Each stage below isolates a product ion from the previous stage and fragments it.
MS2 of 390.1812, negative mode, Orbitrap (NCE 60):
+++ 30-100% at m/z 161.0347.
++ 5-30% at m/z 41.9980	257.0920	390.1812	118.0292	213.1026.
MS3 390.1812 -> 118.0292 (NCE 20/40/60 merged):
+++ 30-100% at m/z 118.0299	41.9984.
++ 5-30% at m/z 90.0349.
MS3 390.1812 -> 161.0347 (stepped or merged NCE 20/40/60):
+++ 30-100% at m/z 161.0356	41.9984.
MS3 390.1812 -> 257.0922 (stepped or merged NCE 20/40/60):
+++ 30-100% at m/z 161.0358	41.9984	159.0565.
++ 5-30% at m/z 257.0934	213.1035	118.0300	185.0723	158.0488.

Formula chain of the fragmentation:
C23H24N3O3- -(C16H20N2O2)-> C7H4NO-
C23H24N3O3- -(C15H19NO)-> C8H5N2O2-
adduct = [M-H]-
formula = C23H25N3O3
smiles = Cn1cc2c3c(cccc31)CN(C(=O)Nc1ccc(CC(=O)OCC)cc1)CC2
name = ETHYL 2-(4-{[(1-METHYL-1,3,4,6-TETRAHYDRO-5H-AZEPINO[5,4,3-CD]INDOL-5-YL)CARBONYL]AMINO}PHENYL)ACETATE
